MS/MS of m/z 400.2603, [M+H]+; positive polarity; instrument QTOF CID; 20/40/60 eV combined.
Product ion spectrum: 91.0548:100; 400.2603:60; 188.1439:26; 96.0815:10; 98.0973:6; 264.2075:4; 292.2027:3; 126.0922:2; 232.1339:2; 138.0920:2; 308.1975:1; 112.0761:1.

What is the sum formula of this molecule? C23H33N3O3. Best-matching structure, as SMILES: O=C(OCc1ccccc1)N1CCC(CN2CCCN(C(=O)C3CC3)CC2)CC1.
